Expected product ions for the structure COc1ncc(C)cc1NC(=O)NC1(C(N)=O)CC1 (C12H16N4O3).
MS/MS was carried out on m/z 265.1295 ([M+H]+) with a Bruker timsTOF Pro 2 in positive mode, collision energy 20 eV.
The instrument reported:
abundant (>30%): 165.0665 [C8H9N2O2+]
less abundant (5-30%): 248.1039 [C12H14N3O3+] 220.1084 [C11H14N3O2+]
low abundance (<5%): 150.0421 [C7H6N2O2+] 139.0874 [C7H11N2O+] 101.0712 [C4H9N2O+] 84.0441 [C4H6NO+]
CCS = 160.4
